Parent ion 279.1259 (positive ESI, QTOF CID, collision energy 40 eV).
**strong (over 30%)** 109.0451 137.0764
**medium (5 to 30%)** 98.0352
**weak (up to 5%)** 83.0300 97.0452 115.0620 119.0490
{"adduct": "[M+H]+", "neutral_mass": "278.1179", "formula": "C13H15FN4O2", "fragments": "137.0764 C9H10F+; 109.0451 C7H6F+; 98.0352 C3H4N3O+", "groups": "amide, benzene ring, aryl fluoride", "smiles": "CC(C)(C(=O)NCc1n[nH]c(=O)[nH]1)c1ccc(F)cc1"}
